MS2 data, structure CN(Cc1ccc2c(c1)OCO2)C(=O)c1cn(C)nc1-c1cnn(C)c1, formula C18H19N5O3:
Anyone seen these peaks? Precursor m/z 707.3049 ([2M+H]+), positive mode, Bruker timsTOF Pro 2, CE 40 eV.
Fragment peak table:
intense (>30%): 135.044 [C8H7O2+]; 354.157 [C18H20N5O3+]
moderate (5-30%): 189.077 [C9H9N4O+]; 323.114 [C17H15N4O3+]
